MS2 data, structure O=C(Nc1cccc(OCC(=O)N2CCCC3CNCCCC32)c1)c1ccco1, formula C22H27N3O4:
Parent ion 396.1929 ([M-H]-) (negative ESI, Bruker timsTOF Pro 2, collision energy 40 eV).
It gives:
146.026:9[C8H4NO2-] 147.031:13[C8H5NO2-] 173.048:26[C10H7NO2-] 174.018:17[C9H4NO3-] 174.022:8 200.035:35[C11H6NO3-] 201.043:100[C11H7NO3-] 396.189:17
